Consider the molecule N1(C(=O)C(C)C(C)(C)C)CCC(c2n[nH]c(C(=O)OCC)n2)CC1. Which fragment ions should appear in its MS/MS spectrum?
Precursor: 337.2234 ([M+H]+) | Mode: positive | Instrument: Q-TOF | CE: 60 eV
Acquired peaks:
BEGIN PEAKS
pk 77.039 5.7 [C6H5+]
pk 80.050 12.7 [C5H6N+]
pk 82.066 18.4 [C5H8N+]
pk 84.081 9.4 [C5H10N+]
pk 94.066 77.1 [C6H8N+]
pk 96.080 14.9 [C6H10N+]
pk 106.066 7.6 [C7H8N+]
pk 108.069 10.7 [C6H8N2+]
pk 111.092 65.8
pk 122.060 6.1
pk 123.092 100.0
pk 179.093 34.7 [C8H11N4O+]
END PEAKS
CCS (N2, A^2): 186.1
